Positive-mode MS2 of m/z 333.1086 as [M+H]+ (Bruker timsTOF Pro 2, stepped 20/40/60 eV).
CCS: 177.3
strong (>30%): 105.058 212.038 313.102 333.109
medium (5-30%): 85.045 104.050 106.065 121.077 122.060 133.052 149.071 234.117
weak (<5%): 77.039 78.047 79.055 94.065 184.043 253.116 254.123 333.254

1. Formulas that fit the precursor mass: C10H22Cl2N4O4 (-1.5 ppm), C14H18F2N2O3S (+2.1 ppm), C14H15F3N2O4 (+8.8 ppm); 79 CHNOPSFCl formulas within 10 ppm
2. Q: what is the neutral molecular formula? C14H18F2N2O3S
3. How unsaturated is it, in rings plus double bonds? 6
4. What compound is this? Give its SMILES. Cc1ccc(C(=O)NCC2CC(F)(F)C2)cc1NS(C)(=O)=O
